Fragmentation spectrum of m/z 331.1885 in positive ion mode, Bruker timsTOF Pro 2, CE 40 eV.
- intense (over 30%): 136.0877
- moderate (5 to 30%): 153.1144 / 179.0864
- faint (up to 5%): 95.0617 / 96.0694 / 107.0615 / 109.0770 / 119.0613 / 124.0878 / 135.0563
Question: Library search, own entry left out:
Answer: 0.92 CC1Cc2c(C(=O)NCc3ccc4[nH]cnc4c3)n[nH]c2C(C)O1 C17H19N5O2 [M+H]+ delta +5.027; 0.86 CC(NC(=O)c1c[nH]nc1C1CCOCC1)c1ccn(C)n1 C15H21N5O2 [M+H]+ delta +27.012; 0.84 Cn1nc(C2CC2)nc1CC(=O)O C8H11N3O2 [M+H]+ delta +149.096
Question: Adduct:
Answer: [M+H]+
Question: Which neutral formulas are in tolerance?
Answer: C11H25F3N6S (-0.4 ppm), C16H22N6O2 (+2.4 ppm), C14H27N4O3P (-2.6 ppm), C11H23ClN10 (+5.0 ppm), C10H27ClN6O4 (+9.1 ppm); 38 CHNOPSFCl formulas within 10 ppm
Question: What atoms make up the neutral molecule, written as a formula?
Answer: C16H22N6O2
Question: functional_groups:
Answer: amide, pyrazole, pyrimidine
Question: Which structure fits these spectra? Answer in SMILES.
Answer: CC1Cc2c(C(=O)NCc3cnc(N(C)C)nc3)n[nH]c2C(C)O1
